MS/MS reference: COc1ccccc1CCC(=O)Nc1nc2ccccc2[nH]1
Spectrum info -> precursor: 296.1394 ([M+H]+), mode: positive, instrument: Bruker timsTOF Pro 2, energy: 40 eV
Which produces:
{"ions": {"134.0721": 1.00,"121.0656": 0.16,"91.0548": 0.11,"92.0524": 0.03}}
CCS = 167.3
